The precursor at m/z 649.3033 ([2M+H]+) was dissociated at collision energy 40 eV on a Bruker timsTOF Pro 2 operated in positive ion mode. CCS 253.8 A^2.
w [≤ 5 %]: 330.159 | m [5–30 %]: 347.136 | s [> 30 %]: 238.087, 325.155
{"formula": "C19H20N2O3", "groups": "amide, methoxy, benzene ring", "smiles": "COC1CN(C(=O)c2ccc(C)c(NC(=O)c3ccccc3)c2)C1"}
